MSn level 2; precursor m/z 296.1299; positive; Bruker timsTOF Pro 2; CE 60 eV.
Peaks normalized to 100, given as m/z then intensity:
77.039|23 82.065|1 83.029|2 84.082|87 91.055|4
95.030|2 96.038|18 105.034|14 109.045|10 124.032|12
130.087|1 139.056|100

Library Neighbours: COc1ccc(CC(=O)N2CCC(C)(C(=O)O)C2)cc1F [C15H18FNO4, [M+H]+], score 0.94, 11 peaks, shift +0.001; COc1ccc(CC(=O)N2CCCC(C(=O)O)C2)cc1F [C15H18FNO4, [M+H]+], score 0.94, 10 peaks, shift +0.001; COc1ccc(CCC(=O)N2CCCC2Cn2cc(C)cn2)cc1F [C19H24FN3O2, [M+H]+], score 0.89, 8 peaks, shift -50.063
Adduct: [M+H]+
Candidate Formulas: C15H18FNO4 (+2.2 ppm), C16H19F2NS (+6.8 ppm), C12H18N5O2P (+9.5 ppm); 26 CHNOPSFCl formulas within 10 ppm
Formula: C15H18FNO4
Fragments: 139.056 C8H8FO+; 96.038 C6H5F+; 84.082 C5H10N+
Diagnostic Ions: 109.045 = fluorobenzyl, 84.082 = tetrahydropyridinium (piperidine type)
Name: (2R)-1-[2-(3-fluoro-4-methoxyphenyl)acetyl]piperidine-2-carboxylic acid
Smiles: COc1ccc(CC(=O)N2CCCCC2C(=O)O)cc1F
